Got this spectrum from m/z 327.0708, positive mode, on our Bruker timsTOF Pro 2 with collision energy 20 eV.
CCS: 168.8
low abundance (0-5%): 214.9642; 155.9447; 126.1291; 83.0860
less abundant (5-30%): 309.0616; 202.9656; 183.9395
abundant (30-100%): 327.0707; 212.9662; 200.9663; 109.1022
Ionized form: [M+H]+. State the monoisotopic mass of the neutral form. 326.0630. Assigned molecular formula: C14H19BrN2O2. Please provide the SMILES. CC1CC(CCNC(=O)c2ncccc2Br)CCO1.
